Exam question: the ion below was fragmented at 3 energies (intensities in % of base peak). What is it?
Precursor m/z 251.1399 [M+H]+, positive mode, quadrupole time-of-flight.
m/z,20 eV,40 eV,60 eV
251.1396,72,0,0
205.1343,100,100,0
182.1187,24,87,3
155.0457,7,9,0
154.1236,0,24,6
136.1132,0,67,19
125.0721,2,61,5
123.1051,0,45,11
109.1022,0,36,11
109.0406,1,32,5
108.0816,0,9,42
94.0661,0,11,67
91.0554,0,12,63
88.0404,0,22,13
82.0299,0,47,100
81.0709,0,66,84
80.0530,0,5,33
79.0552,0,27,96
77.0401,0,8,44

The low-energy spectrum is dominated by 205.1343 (C12H17N2O+), the high-energy spectrum by 82.0299 (C4H4NO+).
Key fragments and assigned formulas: 205.1343 C12H17N2O+; 182.1187 C10H16NO2+; 154.1236 C9H16NO+; 136.1132 C9H14N+; 125.0721 C6H9N2O+; 123.1051 C8H13N+; 109.1022 C8H13+; 109.0406 C5H5N2O+. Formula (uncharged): C13H18N2O3. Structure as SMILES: O=C(O)C1CC2CCCCC2N1Cc1ccon1.
